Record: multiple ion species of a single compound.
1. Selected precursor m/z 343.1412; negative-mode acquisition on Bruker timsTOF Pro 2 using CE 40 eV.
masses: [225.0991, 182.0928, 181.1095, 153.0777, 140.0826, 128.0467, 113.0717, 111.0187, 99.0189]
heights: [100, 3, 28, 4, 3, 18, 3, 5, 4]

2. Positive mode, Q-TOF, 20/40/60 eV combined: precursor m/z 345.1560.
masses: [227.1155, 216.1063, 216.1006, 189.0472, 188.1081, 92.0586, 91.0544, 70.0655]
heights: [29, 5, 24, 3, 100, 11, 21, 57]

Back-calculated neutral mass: 344.1485 from 343.1412 as [M-H]-, 344.1487 from 345.1560 as [M+H]+.
FORMULA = C17H20N4O4
FRAGMENTS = from the [M-H]- precursor, 225.0991 C9H13N4O3-, 181.1095 C8H13N4O-, 153.0777 C6H9N4O-, 128.0467 C4H6N3O2-, 111.0187 C4H3N2O2-
SMILES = O=C(NCCc1nc(=O)o[nH]1)C1CCCN1C(=O)Cc1ccccc1
